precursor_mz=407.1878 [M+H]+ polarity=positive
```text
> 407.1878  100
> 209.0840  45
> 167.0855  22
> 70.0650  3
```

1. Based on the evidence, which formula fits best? C25H27ClN2O
2. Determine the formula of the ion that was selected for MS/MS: C25H28ClN2O+
3. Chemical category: Diphenylmethanes
4. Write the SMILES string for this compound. OC(CN1CCN(c2cccc(Cl)c2)CC1)C(c1ccccc1)c1ccccc1
5. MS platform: Orbitrap ID-X
6. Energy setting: NCE 20%
